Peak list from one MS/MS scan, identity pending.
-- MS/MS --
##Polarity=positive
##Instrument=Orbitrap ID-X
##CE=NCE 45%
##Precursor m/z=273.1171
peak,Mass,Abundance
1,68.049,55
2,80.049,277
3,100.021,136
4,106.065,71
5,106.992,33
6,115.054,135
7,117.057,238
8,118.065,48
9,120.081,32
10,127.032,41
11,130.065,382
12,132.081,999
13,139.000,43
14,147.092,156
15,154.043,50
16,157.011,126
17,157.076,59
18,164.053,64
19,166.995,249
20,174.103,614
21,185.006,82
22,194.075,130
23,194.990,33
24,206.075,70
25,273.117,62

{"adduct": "[M+H]+", "formula": "C14H16N4S", "smiles": "c1cncc(C2CCCN2c2nc(C3CC3)ns2)c1"}
